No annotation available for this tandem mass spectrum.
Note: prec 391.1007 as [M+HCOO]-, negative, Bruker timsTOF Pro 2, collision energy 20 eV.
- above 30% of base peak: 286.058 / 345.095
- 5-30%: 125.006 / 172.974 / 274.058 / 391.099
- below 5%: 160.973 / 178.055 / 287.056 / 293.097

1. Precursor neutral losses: CH2O2 (formic acid from the adduct) to 345.095
2. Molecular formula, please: C14H22N2O4S2
3. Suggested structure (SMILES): CC(=O)NCCc1ccc(S(=O)(=O)N2CC(C)C(CO)C2)s1
